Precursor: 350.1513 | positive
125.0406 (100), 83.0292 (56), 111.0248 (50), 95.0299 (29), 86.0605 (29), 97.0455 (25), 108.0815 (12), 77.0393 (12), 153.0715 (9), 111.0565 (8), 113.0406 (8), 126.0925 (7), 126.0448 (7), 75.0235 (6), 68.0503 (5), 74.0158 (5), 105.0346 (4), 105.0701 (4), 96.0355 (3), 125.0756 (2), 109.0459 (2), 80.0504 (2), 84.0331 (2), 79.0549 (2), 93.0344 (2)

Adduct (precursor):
[M+H]+
Elemental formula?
C17H20FN3O4
Which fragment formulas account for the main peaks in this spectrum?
153.0715 C9H10FO+; 125.0406 C7H6FO+; 113.0406 C6H6FO+; 111.0248 C6H4FO+; 97.0455 C6H6F+; 95.0299 C6H4F+; 86.0605 C4H8NO+; 83.0292 C5H4F+
Can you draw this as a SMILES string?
CCC(Oc1ccccc1F)C(=O)N1CC(O)CC1c1nc(C)no1
Name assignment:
2-(2-fluorophenoxy)-1-[(2R,4R)-4-hydroxy-2-(3-methyl-1,2,4-oxadiazol-5-yl)pyrrolidin-1-yl]butan-1-one
Instrument:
Bruker timsTOF Pro 2
Which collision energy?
60 eV
CCS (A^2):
176.3
